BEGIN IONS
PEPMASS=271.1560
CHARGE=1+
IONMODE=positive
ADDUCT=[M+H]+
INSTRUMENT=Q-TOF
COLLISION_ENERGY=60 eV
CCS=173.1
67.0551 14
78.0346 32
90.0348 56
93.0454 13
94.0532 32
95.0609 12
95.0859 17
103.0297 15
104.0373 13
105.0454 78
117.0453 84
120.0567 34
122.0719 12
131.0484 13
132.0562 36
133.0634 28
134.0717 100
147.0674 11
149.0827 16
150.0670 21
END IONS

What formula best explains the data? C15H18N4O
Output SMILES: n1c(-c2cnc(N)cc2C)noc1C1CCCC12CC2
